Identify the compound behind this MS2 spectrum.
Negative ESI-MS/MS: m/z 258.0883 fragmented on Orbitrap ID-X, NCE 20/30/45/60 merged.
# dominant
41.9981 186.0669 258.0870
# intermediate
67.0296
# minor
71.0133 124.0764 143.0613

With [M-H]- as the ion type, we get M = 258.0883 + 1.0073 = 259.0956.
Q: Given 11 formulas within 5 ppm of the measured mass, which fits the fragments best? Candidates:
C13H13N3O3 -0.4 ppm, 100%
C9H17F3NO2P +2.6 ppm, 96%
C8H14ClN7O +2.9 ppm, 97%
C7H14N7O2P +3.5 ppm, 100%
C8H13F4N3O2 +4.6 ppm, 99%
Coverage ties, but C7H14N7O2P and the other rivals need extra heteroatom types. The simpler C13H13N3O3 is right (-0.4 ppm; RDBE 9).
Fragment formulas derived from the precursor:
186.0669 C10H8N3O-, loss of C3H4O2
71.0133 C3H3O2-, loss of C10H9N3O
67.0296 C3H3N2-, loss of C10H9NO3
41.9981 CNO-, loss of C12H12N2O2; cyanate
Cleaved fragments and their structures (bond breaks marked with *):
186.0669 *NC(=O)c1cccc(-n2ccnc2)c1
71.0133 *CCC(=O)O
67.0296 *n1ccnc1
Annotation: O=C(O)CCNC(=O)c1cccc(-n2ccnc2)c1, C13H13N3O3
